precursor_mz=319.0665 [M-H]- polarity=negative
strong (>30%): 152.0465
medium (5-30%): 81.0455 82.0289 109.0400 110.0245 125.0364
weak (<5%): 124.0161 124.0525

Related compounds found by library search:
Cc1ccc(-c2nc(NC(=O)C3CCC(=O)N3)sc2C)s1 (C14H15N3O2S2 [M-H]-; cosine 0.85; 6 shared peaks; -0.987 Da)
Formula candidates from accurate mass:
C14H13FN4O2S (-1.7 ppm), C8H21ClN4O3S2 (-1.8 ppm), C19H13ClN2O (+6.7 ppm); 78 CHNOPSFCl formulas within 10 ppm
Candidate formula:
C14H13FN4O2S
Key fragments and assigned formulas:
125.0364 C5H5N2O2-, 110.0245 C5H4NO2-, 109.0400 C5H5N2O-, 82.0289 C4H4NO-, 81.0455 C4H5N2-
Substructure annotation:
amide; lactam; benzene ring; aryl fluoride
Annotation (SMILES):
O=C1CCC(C(=O)Nc2nnc(Cc3cccc(F)c3)s2)N1
Structure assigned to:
N-{5-[(3-fluorophenyl)methyl]-1,3,4-thiadiazol-2-yl}-5-oxopyrrolidine-2-carboxamide
Instrument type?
Bruker timsTOF Pro 2
Energy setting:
60 eV
CCS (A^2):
178.7
